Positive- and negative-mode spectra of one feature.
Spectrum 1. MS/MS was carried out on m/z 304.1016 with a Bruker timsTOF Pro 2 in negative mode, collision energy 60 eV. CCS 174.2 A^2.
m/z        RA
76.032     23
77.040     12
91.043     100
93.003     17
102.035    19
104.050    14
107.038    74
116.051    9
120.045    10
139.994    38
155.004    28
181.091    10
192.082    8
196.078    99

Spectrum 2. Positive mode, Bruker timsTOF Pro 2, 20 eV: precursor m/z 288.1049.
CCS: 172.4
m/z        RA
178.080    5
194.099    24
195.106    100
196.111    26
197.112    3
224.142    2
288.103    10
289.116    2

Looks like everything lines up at 305.1089 from 304.1016 as [M-H]-; 305.1082 from 288.1049 as [M+H-H2O]+ neutral.
Q: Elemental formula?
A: C16H19NO3S
Q: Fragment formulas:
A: from the [M+H-H2O]+ precursor, 195.106 C14H13N+
Q: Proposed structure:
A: OCc1ccccc1CNc1ccc(S(=O)(=O)CC)cc1
